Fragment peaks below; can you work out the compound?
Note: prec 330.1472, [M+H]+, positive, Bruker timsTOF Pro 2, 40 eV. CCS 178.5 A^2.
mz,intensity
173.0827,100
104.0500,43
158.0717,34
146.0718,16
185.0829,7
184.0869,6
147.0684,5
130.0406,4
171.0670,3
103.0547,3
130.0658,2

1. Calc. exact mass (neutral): 329.1389
2. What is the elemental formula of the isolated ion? C18H16N7+
3. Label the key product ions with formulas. 185.0829 C10H9N4+; 184.0869 C11H10N3+; 173.0827 C9H9N4+; 158.0717 C9H8N3+; 146.0718 C8H8N3+
4. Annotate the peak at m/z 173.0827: C9H9N4+
5. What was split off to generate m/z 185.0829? C8H7N3
6. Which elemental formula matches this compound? C18H15N7
7. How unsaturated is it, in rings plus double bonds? 15
8. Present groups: aniline nitrogen, benzene ring, pyridine
9. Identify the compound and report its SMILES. c1ccc(-c2nnc3n2CCN(c2ccc4nccnc4n2)C3)cc1
10. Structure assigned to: 3-phenyl-7-{pyrido[2,3-b]pyrazin-6-yl}-5H,6H,7H,8H-[1,2,4]triazolo[4,3-a]pyrazine
